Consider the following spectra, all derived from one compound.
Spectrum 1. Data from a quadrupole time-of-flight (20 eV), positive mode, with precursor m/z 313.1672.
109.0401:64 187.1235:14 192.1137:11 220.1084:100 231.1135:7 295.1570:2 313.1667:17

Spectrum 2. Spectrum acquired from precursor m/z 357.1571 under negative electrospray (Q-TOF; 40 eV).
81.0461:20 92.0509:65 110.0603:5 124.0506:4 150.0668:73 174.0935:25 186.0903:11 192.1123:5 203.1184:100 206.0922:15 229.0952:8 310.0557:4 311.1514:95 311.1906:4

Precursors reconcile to 312.1599 from 313.1672 as [M+H]+, 312.1589 from 357.1571 as [M+HCOO]-.
Neutral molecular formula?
C17H20N4O2
Fragmentation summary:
from the [M+H]+ precursor, 231.1135 C13H15N2O2+; 220.1084 C11H14N3O2+; 192.1137 C10H14N3O+; 187.1235 C12H15N2+; 109.0401 C5H5N2O+
Annotated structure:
Cn1cc(C(=O)N2CCCC(C(=O)Nc3ccccc3)C2)cn1
Q: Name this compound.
1-(1-methyl-1H-pyrazole-4-carbonyl)-N-phenylpiperidine-3-carboxamide
